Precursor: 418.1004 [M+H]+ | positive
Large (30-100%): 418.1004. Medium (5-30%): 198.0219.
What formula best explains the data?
C18H19N5O3S2
Fragment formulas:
198.0219 C8H8NO3S+
Which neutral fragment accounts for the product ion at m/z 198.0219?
C10H12N4S
Ring/double-bond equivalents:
12
Best-matching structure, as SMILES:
Cc1ccc(S(N)(=O)=O)cc1C(=O)N1CCN(c2ncnc3sccc23)CC1
MS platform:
Orbitrap ID-X
CE:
NCE 20%
